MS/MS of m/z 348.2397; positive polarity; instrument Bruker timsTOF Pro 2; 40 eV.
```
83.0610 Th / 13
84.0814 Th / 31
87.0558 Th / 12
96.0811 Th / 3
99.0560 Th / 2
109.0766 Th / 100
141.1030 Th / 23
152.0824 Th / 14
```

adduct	[M+H]+
candidate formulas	C18H29N5O2 (+0.9 ppm), C16H34N3O3P (-3.9 ppm), C13H29F4N5O (+4.6 ppm), C16H28F3N5 (+7.9 ppm); 12 CHNOPSFCl formulas within 10 ppm
formula	C18H29N5O2
fragments	152.0824 C7H10N3O+, 141.1030 C7H13N2O+, 109.0766 C6H9N2+, 96.0811 C6H10N+, 87.0558 C3H7N2O+, 84.0814 C5H10N+, 83.0610 C4H7N2+
groups	lactam, urea, pyrazole
smiles	C(C1CC1)N1CN(C(=O)NC(C)c2cn(C(C)(C)C)nc2C)CC1=O
name	N-[1-(1-tert-butyl-3-methyl-1H-pyrazol-4-yl)ethyl]-3-(cyclopropylmethyl)-4-oxoimidazolidine-1-carboxamide
